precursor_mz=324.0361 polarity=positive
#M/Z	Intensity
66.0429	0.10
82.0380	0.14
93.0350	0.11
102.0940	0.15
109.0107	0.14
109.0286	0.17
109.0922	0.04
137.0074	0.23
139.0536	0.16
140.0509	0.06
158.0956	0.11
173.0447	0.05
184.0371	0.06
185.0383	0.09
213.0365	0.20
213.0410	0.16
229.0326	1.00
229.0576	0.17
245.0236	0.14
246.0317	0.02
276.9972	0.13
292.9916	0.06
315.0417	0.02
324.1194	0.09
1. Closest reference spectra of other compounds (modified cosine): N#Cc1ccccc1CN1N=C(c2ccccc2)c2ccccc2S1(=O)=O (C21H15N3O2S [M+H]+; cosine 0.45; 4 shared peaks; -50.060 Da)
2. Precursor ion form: [M+H]+
3. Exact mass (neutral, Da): 323.0286
4. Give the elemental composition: C14H13NO4S2
5. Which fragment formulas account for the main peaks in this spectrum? 292.9916 C13H9O4S2+; 276.9972 C13H9O3S2+; 229.0326 C13H9O2S+; 213.0365 C13H9OS+; 109.0107 C6H5S+; 93.0350 C6H5O+
6. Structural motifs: carboxylic acid, sulfonamide, benzene ring
7. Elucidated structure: C(=O)(O)c1ccccc1Sc1ccc(S(=O)(=O)NC)cc1
8. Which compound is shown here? 2-{[4-(methylsulfamoyl)phenyl]sulfanyl}benzoic acid
9. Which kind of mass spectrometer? Bruker timsTOF Pro 2
10. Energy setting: stepped 20/40/60 eV
11. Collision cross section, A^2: 173.3
